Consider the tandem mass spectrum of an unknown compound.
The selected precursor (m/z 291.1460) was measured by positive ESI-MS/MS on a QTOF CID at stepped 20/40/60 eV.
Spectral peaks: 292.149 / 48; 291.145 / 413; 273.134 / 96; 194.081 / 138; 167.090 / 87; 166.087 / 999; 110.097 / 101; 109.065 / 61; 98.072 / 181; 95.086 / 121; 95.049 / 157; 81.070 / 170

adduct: [M+H]+
formula: C14H18N4O3
smiles: Cn1ccc(NC(=O)CN2C(=O)C3CCCCC3C2=O)n1
